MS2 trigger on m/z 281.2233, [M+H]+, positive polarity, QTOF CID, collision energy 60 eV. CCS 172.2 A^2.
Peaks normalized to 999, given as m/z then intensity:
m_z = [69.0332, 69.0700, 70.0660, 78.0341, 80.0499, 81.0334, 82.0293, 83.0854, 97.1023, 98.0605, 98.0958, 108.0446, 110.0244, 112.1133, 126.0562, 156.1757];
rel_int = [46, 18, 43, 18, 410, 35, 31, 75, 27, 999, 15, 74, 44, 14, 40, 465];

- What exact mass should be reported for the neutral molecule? 280.2151
- Elemental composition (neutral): C16H28N2O2
- Rings/DBs: 4
- Which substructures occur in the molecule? amide; lactam
- Proposed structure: CCC1(CC)CCCN(C(=O)C2CCNC(=O)C2)CC1
- Assigned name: 4-(4,4-diethylazepane-1-carbonyl)piperidin-2-one
